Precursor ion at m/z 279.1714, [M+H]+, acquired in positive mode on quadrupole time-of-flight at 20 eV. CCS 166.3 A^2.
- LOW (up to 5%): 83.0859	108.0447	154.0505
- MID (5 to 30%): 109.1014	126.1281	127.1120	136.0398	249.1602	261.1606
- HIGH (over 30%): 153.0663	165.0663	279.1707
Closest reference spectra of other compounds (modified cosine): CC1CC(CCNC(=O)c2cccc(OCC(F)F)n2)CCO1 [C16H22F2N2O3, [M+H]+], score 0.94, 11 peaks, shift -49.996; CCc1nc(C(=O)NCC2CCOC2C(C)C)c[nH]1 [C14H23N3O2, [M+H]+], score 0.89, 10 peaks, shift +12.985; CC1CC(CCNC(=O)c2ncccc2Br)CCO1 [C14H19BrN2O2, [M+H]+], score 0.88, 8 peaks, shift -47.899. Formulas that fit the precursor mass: C15H22N2O3 (+3.9 ppm), C13H19FN6 (-5.0 ppm), C9H23N6O2P (+7.6 ppm); 13 CHNOPSFCl formulas within 10 ppm. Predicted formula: C15H22N2O3. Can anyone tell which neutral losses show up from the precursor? H2O (water) to 261.1606, CH2O (formaldehyde) to 249.1602. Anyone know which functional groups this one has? amide; methoxy; pyridine. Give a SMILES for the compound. c1c(OC)ccnc1C(=O)NCC1CCOC1C(C)C.
